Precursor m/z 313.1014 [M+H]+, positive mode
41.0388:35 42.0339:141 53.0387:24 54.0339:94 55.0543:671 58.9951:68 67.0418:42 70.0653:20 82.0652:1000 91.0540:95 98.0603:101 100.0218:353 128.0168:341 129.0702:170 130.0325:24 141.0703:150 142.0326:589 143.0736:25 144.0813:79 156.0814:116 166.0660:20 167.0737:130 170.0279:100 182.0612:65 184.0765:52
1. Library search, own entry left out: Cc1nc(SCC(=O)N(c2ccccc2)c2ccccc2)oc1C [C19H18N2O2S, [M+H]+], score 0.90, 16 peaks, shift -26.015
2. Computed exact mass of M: 312.0932
3. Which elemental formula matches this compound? C17H16N2O2S
4. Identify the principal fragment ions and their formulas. 142.0326 C6H8NOS+; 128.0168 C5H6NOS+; 100.0218 C4H6NS+
5. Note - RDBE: 11
6. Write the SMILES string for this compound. Cc1nc(SCC(=O)Nc2cccc3ccccc23)oc1C
7. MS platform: Orbitrap ID-X
8. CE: NCE 60%
